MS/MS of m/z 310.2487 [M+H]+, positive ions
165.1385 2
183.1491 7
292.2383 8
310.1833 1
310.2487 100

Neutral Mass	309.2416
Formula	C17H31N3O2
Fragments	292.2383 C17H30N3O+; 183.1491 C10H19N2O+
Rdbe	4
Smiles	O=C(CN1CCN(CC(O)C2CC2)CC1)N1CCCCCC1
Instrument	Orbitrap ID-X
Collision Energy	20% (normalized)
